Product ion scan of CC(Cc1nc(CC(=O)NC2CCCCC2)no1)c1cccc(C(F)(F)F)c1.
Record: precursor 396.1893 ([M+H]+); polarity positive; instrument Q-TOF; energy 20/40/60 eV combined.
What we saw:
[116.0500,9]|[130.0655,48]|[153.0514,18] [C9H7F2+]|[173.0576,30] [C9H8F3+]|[226.0978,13] [C13H12N3O+]|[254.0928,100] [C14H12N3O2+]|[274.0990,14] [C14H13FN3O2+]|[277.0795,10] [C14H11F2N2O2+]|[294.1052,24] [C14H14F2N3O2+]|[314.1116,18] [C14H15F3N3O2+]|[376.1837,12] [C20H24F2N3O2+]|[396.1899,51] [C20H25F3N3O2+]
